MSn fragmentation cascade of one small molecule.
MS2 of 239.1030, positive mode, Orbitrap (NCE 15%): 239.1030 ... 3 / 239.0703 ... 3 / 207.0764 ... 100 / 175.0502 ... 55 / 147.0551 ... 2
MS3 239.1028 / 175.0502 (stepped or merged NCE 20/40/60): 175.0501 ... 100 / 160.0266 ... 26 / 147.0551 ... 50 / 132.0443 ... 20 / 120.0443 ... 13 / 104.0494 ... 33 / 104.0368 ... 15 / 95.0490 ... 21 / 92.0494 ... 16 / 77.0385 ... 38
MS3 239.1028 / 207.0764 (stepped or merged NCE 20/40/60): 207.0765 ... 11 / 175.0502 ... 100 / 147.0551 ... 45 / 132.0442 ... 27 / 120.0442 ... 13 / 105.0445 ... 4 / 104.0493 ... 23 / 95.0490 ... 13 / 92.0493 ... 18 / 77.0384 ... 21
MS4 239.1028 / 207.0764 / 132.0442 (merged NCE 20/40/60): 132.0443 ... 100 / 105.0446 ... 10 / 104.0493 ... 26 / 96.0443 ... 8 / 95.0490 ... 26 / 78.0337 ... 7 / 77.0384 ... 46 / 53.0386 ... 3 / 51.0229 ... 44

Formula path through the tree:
C11H15N2O4+, minus C2H8O2 gives C9H7N2O2+
C11H15N2O4+, minus CH4O gives C10H11N2O3+, minus C2H5NO2 gives C8H6NO+
{"adduct": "[M+H]+", "formula": "C11H14N2O4", "smiles": "Cc1ccc(NC(=O)OC)cc1NC(=O)OC", "name": "Obtucarbamate A"}
